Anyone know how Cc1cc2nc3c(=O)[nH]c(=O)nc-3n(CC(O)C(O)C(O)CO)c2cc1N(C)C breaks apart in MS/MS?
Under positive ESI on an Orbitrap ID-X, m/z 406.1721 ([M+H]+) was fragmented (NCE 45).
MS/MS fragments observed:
# m/z	RelativeIntensity	assignment
406.172	8	C18H24N5O6+
272.114	100	C13H14N5O2+
247.119	3
245.103	4	C12H13N4O2+
229.109	7	C12H13N4O+
201.113	9
174.103	12
99.044	4	C5H7O2+
81.033	3	C5H5O+
75.044	2	C3H7O2+
71.049	3	C4H7O+
71.013	2	C3H3O2+
69.033	8	C4H5O+
61.028	3	C2H5O2+
57.033	6	C3H5O+
45.033	3	C2H5O+
43.018	3	C2H3O+
